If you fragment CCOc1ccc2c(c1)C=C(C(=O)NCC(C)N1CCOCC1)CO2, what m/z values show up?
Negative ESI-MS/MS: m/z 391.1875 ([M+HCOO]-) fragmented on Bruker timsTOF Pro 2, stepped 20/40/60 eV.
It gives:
(345.1813; 100) [C19H25N2O4-] (146.0370; 78) [C9H6O2-] (175.0764; 33) [C11H11O2-] (145.0289; 11) [C9H5O2-] (158.0579; 3)
CCS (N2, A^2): 199.6
